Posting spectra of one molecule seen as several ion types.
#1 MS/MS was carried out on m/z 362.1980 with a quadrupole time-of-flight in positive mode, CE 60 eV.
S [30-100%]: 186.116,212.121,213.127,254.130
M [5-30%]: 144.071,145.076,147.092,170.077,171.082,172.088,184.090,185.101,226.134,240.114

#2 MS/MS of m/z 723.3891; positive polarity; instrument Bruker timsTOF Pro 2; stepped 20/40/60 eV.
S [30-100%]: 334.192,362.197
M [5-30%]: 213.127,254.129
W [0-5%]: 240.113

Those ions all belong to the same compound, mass 361.1907 from 362.1980 as [M+H]+; 361.1909 from 723.3891 as [2M+H]+.
1. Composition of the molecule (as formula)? C21H23N5O
2. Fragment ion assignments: from the [2M+H]+ precursor, 362.197 C21H24N5O+; 334.192 C21H24N3O+; 254.129 C15H16N3O+; 240.113 C14H14N3O+
3. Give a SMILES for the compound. C#CCCC1(CCC(=O)Nc2ccc(-c3cn4c(n3)CCCC4)cc2)N=N1
